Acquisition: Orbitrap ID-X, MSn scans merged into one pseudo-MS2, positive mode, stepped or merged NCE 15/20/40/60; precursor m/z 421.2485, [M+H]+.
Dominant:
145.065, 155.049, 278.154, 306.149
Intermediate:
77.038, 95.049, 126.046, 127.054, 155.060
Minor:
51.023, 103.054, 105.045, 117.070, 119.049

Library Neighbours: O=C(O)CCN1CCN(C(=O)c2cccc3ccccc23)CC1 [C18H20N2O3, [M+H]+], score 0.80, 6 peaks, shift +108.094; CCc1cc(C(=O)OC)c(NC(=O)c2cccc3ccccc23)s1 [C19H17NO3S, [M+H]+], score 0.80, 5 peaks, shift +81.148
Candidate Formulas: C26H32N2O3 (-0.2 ppm), C19H37F4O3P (-1.0 ppm), C13H35Cl2FN10 (+1.2 ppm), C19H32N8OS (-1.8 ppm), C25H37ClO3 (-4.5 ppm); 34 CHNOPSFCl formulas within 5 ppm
Formula: C26H32N2O3
Diagnostic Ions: 77.038 = phenyl
Smiles: O=C(C1CC2CCCCC2N1C(=O)c1ccc2ccccc2c1)N1CCCC(O)CC1
